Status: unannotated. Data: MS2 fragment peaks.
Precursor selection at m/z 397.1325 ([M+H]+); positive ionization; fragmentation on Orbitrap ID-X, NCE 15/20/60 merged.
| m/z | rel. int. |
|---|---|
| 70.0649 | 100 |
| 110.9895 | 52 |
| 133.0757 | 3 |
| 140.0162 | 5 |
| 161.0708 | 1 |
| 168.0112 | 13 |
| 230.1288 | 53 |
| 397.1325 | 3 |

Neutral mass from [M+H]+: 397.1325 - 1.0073 = 396.1252 Da.
Elemental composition C20H20N4O3S (-1.0 ppm, RDBE 13), picked from 77 formulas within 5 ppm.
Explaining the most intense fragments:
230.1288 C13H16N3O+, loss of C7H5NO2S
168.0112 C7H6NO2S+, loss of C13H15N3O
140.0162 C6H6NOS+, loss of C14H15N3O2
110.9895 C5H3OS+, loss of C15H18N4O2
70.0649 C4H8N+, loss of C16H13N3O3S; pyrrolinium (proline/pyrrolidine immonium)
Fragment-to-structure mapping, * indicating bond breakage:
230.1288 *N1CCCC1c1nc(-c2cccc(C)c2)no1
168.0112 *C(=O)CNC(=O)c1cccs1
140.0162 *CNC(=O)c1cccs1
110.9895 *C(=O)c1cccs1
Conclusion: N-(2-{2-[3-(3-METHYLPHENYL)-1,2,4-OXADIAZOL-5-YL]PYRROLIDIN-1-YL}-2-OXOETHYL)THIOPHENE-2-CARBOXAMIDE, C20H20N4O3S, Cc1cccc(-c2noc(C3CCCN3C(=O)CNC(=O)c3cccs3)n2)c1.
